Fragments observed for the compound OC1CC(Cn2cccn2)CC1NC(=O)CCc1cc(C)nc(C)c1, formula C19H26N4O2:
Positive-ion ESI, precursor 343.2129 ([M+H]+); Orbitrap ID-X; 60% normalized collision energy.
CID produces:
+++ >30%: [79.054 96.080 134.096]
++ 5-30%: [69.044 95.049 114.091 136.086 150.102 162.091]
+ <5%: [77.038 109.076 121.088]
